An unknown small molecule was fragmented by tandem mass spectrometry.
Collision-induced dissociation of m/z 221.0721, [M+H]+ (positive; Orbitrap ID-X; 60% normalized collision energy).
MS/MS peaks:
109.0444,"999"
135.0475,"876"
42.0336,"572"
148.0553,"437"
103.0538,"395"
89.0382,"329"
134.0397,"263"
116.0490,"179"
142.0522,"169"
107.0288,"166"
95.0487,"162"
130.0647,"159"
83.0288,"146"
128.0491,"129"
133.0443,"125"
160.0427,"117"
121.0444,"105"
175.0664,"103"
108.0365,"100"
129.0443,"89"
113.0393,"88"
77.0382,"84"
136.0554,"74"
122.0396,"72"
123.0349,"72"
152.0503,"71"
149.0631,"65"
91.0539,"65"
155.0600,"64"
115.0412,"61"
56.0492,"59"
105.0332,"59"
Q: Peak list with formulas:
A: 142.0522 C9H6N2+, 109.0444 C7H6F+, 107.0288 C7H4F+
Q: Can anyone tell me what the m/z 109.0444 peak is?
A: C7H6F+
Q: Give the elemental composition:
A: C11H9FN2O2
Q: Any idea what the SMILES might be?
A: Cn1cc(-c2ccc(F)c(C(=O)O)c2)cn1
Q: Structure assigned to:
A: 2-fluoro-5-(1-methyl-1H-pyrazol-4-yl)benzoic acid
